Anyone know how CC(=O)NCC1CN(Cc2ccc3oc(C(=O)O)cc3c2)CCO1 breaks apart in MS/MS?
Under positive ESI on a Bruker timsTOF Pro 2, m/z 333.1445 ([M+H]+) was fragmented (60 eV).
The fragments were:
mz[77.040]=225 [C6H5+]  mz[91.056]=62 [C7H7+]  mz[101.040]=87 [C8H5+]  mz[103.055]=182 [C8H7+]  mz[129.034]=164 [C9H5O+]  mz[131.050]=797 [C9H7O+]  mz[157.029]=404 [C10H5O2+]  mz[175.040]=999 [C10H7O3+]
CCS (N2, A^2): 183.4
